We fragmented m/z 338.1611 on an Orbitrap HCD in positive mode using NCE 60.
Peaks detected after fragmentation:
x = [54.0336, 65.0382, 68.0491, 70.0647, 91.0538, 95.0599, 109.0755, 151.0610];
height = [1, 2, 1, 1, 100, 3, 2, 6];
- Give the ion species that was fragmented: [M+H]+
- Calculate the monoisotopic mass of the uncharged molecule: 337.1539
- Assigned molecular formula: C18H19N5O2
- Structure, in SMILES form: Cc1cn2nncc2c(=O)n1CC1CC(=O)N(Cc2ccccc2)C1
